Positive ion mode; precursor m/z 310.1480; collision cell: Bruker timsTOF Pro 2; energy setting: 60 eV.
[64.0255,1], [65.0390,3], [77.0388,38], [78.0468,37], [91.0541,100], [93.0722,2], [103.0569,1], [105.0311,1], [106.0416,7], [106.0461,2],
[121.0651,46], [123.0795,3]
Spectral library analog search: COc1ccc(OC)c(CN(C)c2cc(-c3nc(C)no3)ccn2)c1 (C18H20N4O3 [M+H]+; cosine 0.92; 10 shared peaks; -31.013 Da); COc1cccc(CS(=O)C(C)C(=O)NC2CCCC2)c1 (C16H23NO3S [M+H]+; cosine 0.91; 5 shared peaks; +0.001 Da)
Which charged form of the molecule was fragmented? [M+H]+
What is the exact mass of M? 309.1399
Q: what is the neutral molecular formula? C16H23NO3S
Structure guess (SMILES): C1CC1N(Cc1cc(OC)ccc1OC)C(=O)C(C)SC
